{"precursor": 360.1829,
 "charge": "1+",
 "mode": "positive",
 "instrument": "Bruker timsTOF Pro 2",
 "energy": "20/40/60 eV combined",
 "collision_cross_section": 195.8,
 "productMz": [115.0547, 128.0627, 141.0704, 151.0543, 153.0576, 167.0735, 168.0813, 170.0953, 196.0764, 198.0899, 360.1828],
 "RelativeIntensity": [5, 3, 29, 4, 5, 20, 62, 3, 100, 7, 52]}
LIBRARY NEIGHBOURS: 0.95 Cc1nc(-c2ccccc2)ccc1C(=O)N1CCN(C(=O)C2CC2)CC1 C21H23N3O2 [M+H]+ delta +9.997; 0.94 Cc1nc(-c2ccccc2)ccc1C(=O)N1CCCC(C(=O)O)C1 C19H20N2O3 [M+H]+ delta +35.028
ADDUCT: [M+H]+
NEUTRAL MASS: 359.1746
FORMULA: C21H21N5O
FRAGMENTS: 196.0764 C13H10NO+; 168.0813 C12H10N+; 167.0735 C12H9N+; 153.0576 C11H7N+; 151.0543 C12H7+
SMILES: C1CN(c2ncccn2)CCN1C(=O)c1ccc(-c2ccccc2)nc1C
